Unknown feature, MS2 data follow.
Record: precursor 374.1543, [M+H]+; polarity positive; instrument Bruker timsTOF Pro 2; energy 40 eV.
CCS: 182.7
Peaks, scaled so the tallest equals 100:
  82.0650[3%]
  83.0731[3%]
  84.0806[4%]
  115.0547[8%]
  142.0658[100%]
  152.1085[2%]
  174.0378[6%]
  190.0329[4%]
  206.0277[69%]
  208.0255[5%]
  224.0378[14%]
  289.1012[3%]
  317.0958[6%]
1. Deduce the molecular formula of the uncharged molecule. C19H23N3O3S
2. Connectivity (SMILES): Cc1cnc2c(S(=O)(=O)N3CCCC(C(=O)NC4CC4)C3)cccc2c1
